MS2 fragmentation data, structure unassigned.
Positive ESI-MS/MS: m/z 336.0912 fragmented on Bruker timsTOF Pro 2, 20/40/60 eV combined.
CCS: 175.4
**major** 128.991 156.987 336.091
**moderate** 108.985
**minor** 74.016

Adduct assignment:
[M+H]+
Provide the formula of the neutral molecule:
C16H15ClFN3O2
Proposed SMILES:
C1(c2nc(C3CC3)no2)CCN(C(=O)c2ccc(Cl)c(F)c2)C1
